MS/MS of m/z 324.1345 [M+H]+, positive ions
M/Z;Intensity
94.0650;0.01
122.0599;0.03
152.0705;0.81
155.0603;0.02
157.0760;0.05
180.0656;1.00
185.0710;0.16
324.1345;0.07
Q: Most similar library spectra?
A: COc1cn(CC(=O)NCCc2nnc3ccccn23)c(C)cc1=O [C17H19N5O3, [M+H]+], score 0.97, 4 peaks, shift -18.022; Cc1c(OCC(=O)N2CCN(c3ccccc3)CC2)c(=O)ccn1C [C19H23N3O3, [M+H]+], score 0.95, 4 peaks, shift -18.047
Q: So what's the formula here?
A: C18H17N3O3
Q: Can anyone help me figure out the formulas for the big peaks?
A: 185.0710 C11H9N2O+, 180.0656 C9H10NO3+, 157.0760 C10H9N2+, 152.0705 C8H10NO2+, 122.0599 C7H8NO+
Q: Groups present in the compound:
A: amide; benzene ring; pyridine
Q: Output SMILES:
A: Cc1cc(=O)c(OCC(=O)Nc2cccc3cccnc23)cn1C
Q: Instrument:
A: Orbitrap ID-X
Q: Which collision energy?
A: merged NCE 15/20/60
